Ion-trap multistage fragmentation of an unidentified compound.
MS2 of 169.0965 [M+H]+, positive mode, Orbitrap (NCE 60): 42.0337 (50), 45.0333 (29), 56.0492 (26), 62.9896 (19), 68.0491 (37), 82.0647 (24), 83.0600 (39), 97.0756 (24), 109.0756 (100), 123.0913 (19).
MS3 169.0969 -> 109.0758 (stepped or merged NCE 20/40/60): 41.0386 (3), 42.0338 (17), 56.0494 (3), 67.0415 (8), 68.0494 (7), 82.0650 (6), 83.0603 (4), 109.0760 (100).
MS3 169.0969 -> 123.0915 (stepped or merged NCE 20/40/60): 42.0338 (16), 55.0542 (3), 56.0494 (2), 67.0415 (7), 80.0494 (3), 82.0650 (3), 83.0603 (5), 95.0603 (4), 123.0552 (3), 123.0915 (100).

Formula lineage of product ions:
C8H13N2O2+ -(C2H4O2)-> C6H9N2+
C8H13N2O2+ -(CH2O2)-> C7H11N2+
Neutral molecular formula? C8H12N2O2. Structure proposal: CC(CC(=O)O)c1cnn(C)c1.
